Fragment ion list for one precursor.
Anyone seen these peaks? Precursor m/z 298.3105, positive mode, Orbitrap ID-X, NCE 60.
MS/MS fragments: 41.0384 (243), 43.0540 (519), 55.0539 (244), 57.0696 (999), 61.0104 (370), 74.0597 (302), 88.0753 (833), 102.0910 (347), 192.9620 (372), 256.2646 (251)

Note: [M+H]+ assumed; M = 298.3105 - 1.0073 = 297.3032 Da.
Single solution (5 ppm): C19H39NO, +0.2 ppm, RDBE 1.
Product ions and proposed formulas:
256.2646 C16H34NO+, loss of propene (C3H6)
102.0910 C5H12NO+, loss of C14H28
88.0753 C4H10NO+, loss of C15H30
74.0597 C3H8NO+, loss of C16H32
57.0696 C4H9+, loss of C15H31NO; butyl cation
55.0539 C4H7+, loss of C15H33NO
43.0540 C3H7+, loss of C16H33NO
41.0384 C3H5+, loss of C16H35NO
Which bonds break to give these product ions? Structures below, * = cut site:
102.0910 *CC(=O)NC(C)C
88.0753 *C(=O)NC(C)C
57.0696 *CCCC
55.0539 *CCCC
Everything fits Palmitoylisopropylamide, C19H39NO, SMILES CCCCCCCCCCCCCCCC(=O)NC(C)C.
